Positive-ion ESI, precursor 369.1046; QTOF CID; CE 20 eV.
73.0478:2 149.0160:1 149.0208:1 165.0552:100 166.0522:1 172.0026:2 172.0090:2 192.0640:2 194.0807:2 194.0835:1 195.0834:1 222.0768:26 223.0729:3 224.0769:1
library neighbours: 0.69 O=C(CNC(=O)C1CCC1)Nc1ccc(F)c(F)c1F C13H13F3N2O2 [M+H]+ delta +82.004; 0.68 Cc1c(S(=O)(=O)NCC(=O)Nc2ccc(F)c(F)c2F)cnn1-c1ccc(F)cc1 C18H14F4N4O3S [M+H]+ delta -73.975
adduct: [M+H]+
candidate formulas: C18H16F4N2S (+0.8 ppm), C9H19F3N4O6S (-1.1 ppm), C17H15F3N2O4 (-2.9 ppm); 140 CHNOPSFCl formulas within 10 ppm
formula: C17H15F3N2O4
fragments: 222.0768 C11H12NO4+
smiles: c1cc(OC)cc(C(=O)NCC(=O)Nc2ccc(F)c(F)c2F)c1OC
